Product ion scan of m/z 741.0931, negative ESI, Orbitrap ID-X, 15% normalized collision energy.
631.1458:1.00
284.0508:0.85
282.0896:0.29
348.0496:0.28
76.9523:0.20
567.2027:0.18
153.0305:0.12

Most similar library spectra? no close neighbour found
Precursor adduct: [M+HCOO]-
Monoisotopic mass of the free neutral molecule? 696.0953
Elemental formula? C30H28N6O6S4
Library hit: Chaetocin
What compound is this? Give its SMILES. CN1C(=O)C23CC4(C56CC78SSC(CO)(C(=O)N7C5Nc5ccccc56)N(C)C8=O)c5ccccc5NC4N2C(=O)C1(CO)SS3
